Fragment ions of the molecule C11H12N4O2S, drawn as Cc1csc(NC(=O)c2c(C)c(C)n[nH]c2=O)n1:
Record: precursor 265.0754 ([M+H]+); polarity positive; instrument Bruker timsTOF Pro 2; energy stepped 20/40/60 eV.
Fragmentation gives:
77.039	99
95.050	194
115.033	765
123.056	47
151.051	999
247.065	49
265.076	723
